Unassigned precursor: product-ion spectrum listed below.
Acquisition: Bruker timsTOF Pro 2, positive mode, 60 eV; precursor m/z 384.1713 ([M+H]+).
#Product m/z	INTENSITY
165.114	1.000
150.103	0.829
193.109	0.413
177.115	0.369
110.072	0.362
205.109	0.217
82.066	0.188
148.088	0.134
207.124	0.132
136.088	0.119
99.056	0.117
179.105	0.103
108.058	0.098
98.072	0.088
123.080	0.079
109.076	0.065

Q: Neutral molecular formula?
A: C16H25N5O4S
Q: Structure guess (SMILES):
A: Cn1nccc1N1CCCC(N(CC(=O)NCC2CC2)S(C)(=O)=O)C1=O
